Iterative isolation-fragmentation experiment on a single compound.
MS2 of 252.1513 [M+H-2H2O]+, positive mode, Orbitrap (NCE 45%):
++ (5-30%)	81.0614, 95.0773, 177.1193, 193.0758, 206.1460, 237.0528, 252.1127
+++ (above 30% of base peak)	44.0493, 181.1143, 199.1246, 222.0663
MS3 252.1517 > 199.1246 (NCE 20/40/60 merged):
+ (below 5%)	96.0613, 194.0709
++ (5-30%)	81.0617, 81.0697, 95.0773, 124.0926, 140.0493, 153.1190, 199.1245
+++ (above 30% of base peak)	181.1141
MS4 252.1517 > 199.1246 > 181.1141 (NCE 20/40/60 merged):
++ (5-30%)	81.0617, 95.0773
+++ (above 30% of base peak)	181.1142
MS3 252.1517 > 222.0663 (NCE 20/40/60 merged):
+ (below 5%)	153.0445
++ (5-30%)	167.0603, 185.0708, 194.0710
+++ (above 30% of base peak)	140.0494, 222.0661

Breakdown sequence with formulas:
C11H19BN3O3+ -(C3H3N)-> C8H16BN2O3+ -(H2O)-> C8H14BN2O2+
1. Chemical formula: C11H22BN3O5
2. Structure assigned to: Numidargistat
3. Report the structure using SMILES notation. C(=O)(O)C1(N)CN(C(=O)C(C)N)CC1CCCB(O)O
